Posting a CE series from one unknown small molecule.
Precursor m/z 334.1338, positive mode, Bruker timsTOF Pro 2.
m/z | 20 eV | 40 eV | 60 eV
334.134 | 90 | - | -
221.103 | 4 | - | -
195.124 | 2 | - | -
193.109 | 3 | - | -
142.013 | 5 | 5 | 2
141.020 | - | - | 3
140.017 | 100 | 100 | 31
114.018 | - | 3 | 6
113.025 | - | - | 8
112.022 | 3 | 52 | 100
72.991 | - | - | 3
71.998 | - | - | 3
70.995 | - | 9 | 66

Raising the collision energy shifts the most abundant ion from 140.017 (C6H6NOS+) to 112.022 (C5H6NS+).
{"adduct": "[M+H]+", "fragments": "140.017 C6H6NOS+; 112.022 C5H6NS+", "formula": "C15H19N5O2S", "smiles": "COc1ccnc(N2CCN(C(=O)c3sc(C)nc3C)CC2)n1", "name": "2-[4-(2,4-dimethyl-1,3-thiazole-5-carbonyl)piperazin-1-yl]-4-methoxypyrimidine"}
